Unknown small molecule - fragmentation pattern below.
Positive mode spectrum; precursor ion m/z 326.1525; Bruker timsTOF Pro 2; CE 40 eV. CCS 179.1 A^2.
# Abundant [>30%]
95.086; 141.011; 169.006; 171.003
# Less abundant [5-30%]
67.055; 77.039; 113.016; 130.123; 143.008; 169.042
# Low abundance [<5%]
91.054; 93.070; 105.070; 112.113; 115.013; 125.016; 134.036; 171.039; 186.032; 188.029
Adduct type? [M+H]+
Monoisotopic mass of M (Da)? 325.1445
What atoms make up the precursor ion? C17H25ClNO3+
Annotate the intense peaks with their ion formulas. 169.042 C9H10ClO+; 169.006 C8H6ClO2+; 141.011 C7H6ClO+; 130.123 C7H16NO+; 113.016 C6H6Cl+; 95.086 C7H11+; 77.039 C6H5+; 67.055 C5H7+
m/z 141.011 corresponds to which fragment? C7H6ClO+
Anyone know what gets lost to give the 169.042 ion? C8H15NO2
Notable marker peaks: 125.016 = chlorobenzyl; 77.039 = phenyl
Identify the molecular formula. C17H24ClNO3
IHD? 6
Which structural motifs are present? amide; alcohol; benzene ring; aryl chloride
Proposed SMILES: CCOc1c(Cl)cccc1CC(=O)NC1CCC(CO)CC1
